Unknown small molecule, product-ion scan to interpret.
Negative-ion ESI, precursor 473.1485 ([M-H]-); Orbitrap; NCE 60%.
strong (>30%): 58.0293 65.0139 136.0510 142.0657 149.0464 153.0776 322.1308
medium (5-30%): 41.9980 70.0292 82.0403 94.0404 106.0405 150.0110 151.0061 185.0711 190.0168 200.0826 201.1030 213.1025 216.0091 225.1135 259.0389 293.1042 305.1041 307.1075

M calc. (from [M-H]-): 473.1485 + 1.0073 = 474.1558 Da
Considering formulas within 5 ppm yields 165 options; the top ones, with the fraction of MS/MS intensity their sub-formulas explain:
C15H23FN10O5S 0.0 ppm, 100%
C20H23ClF4N6O 0.0 ppm, 100%
C19H23F4N6O2P +0.3 ppm, 100%
C26H18N8O2 +1.1 ppm, 100%
C25H23ClN6O2 -2.8 ppm, 100%
Peak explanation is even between C25H23ClN6O2 and C26H18N8O2. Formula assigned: C25H23ClN6O2 (-2.8 ppm, RDBE 17).
Peak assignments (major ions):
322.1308 C17H16N5O2-, loss of C8H6ClN
305.1041 C17H13N4O2-, loss of C8H9ClN2
293.1042 C16H13N4O2-, loss of C9H9ClN2
259.0389 C12H8ClN4O-, loss of C13H14N2O
213.1025 C13H13N2O-, loss of C12H9ClN4O
149.0464 C6H5N4O-, loss of C19H17ClN2O
142.0657 C10H8N-, loss of C15H14ClN5O2
70.0292 C3H4NO-, loss of C22H18ClN5O
58.0293 C2H4NO-, loss of C23H18ClN5O
Each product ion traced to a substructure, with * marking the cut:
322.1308 *CCNC(=O)CCCc1nnc2c(=O)n(-c3ccc(*)cc3)ccn12
259.0389 *Cc1nnc2c(=O)n(-c3ccc(Cl)cc3)ccn12
213.1025 *CCC(=O)NCCc1c[nH]c2ccccc12
149.0464 *Cc1nnc2c(=O)n(*)ccn12
What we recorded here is 4-[7-(4-CHLOROPHENYL)-8-OXO-7H,8H-[1,2,4]TRIAZOLO[4,3-A]PYRAZIN-3-YL]-N-[2-(1H-INDOL-3-YL)ETHYL]BUTANAMIDE, with formula C25H23ClN6O2 and SMILES c1cn2c(CCCC(=O)NCCc3c[nH]c4ccccc34)nnc2c(=O)n1-c1ccc(Cl)cc1.
